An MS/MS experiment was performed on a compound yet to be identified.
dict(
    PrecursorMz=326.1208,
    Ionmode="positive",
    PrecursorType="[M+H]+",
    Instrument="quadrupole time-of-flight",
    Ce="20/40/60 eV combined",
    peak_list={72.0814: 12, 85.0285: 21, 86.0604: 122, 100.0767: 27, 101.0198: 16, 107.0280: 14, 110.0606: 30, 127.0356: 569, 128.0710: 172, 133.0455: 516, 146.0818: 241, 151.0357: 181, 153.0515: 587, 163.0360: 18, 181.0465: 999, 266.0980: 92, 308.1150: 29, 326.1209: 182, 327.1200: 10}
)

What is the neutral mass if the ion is [M+H]+? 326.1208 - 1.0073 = 325.1135 Da.
There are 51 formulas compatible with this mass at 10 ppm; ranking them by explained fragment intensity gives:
C16H17F2NO4 +2.9 ppm, 99%
C14H14F3N5O -4.7 ppm, 87%
C10H19N3O9 +4.3 ppm, 84%
C16H17F2NO4 was retained as the molecular formula: +2.9 ppm, RDBE 8, best fragment agreement.
Interpretation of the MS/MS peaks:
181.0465 C10H7F2O+, loss of C6H11NO3
153.0515 C9H7F2+, loss of C7H11NO4
151.0357 C9H5F2+, loss of C7H13NO4
146.0818 C6H12NO3+, loss of C10H6F2O
128.0710 C6H10NO2+, loss of C10H8F2O2
127.0356 C7H5F2+, loss of C9H13NO4
86.0604 C4H8NO+, loss of C12H10F2O3
Give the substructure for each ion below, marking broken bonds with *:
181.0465 *C(=O)C1CC1c1cc(F)ccc1F
153.0515 *C1CC1c1cc(F)ccc1F
151.0357 *C1CC1c1cc(F)ccc1F
146.0818 *N1CCOC(CC(=O)O)C1
It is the C16H17F2NO4 compound drawn as C1CN(C(=O)C2CC2c2cc(F)ccc2F)CC(CC(=O)O)O1.
